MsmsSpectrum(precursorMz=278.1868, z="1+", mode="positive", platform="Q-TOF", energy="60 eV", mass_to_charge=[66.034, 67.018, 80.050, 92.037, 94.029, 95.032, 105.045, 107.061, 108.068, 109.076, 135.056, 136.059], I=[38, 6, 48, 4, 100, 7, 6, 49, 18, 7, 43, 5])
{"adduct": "[M+H]+", "neutral_mass": "277.1790", "precursor_ion": "C15H24N3O2+", "fragments": "107.061 C6H7N2+; 94.029 C5H4NO+; 80.050 C5H6N+", "formula": "C15H23N3O2", "rdbe": "6", "groups": "amide; pyrimidine", "name": "2,4-dimethyl-N-{[(2R,3R)-2-(propan-2-yl)oxolan-3-yl]methyl}pyrimidine-5-carboxamide", "smiles": "Cc1ncc(C(=O)NCC2CCOC2C(C)C)c(C)n1"}
